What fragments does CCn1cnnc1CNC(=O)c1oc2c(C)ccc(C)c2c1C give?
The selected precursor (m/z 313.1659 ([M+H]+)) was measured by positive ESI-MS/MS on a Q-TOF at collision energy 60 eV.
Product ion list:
peak_list = [(91.055, 72), (115.055, 46, "C9H7+"), (116.063, 65, "C9H8+"), (128.063, 15, "C10H8+"), (129.071, 17, "C10H9+"), (131.086, 100, "C10H11+"), (187.076, 34, "C12H11O2+")]
Ion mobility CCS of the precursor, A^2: 181.3
